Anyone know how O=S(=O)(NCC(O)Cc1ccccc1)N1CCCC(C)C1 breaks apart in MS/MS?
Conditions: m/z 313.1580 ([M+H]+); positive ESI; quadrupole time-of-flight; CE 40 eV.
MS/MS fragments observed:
(69.070, 0.09)
(70.065, 0.04)
(81.070, 0.03)
(84.081, 0.04)
(91.054, 0.22)
(93.996, 0.03)
(96.081, 0.07)
(98.097, 1.00)
(100.112, 0.02)
(106.065, 0.03)
(115.055, 0.04)
(117.070, 0.25)
(162.059, 0.08)
(191.085, 0.15)
